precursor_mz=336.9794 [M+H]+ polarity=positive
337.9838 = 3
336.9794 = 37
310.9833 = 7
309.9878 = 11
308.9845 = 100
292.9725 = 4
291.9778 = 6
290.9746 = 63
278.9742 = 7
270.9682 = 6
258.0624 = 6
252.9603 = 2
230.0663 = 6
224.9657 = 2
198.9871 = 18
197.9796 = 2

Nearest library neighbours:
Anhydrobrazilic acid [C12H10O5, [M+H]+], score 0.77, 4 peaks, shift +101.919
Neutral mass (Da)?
335.9721
Write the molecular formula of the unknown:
C11H8BrF3N2O2
Interpreted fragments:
308.9845 C10H9BrF3N2O+, 290.9746 C10H7BrF3N2+, 278.9742 C9H7BrF3N2+, 270.9682 C10H6BrF2N2+, 198.9871 C7H8BrN2+
How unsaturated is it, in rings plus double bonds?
7
2D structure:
C1C(=O)Nc2ccc(Br)cc2N1C(=O)CC(F)(F)F
Instrument:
Bruker timsTOF Pro 2
CE:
20 eV
Collision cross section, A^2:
160.1
